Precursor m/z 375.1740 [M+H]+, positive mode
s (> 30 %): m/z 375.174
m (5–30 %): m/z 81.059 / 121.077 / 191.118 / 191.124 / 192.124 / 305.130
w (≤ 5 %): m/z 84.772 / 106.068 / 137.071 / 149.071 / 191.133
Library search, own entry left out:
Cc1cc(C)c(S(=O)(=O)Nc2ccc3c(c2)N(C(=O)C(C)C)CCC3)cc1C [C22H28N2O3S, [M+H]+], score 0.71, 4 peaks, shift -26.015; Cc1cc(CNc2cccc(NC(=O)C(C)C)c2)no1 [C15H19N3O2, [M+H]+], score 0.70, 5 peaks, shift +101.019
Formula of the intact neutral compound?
C20H26N2O3S
Enter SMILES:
CCCC(=O)Nc1cccc(NS(=O)(=O)c2ccc(CCC)cc2)c1C
So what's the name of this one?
N-[2-methyl-3-(4-propylbenzenesulfonamido)phenyl]butanamide
MS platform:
Bruker timsTOF Pro 2
Which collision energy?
20 eV
Collision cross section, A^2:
201.8
